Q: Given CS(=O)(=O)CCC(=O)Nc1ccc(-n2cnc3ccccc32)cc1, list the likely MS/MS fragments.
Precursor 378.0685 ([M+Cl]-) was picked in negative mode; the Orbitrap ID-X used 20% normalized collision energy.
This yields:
342.0917 100 C17H16N3O3S-
132.9959 6 C4H5O3S-
78.9854 5 CH3O2S-
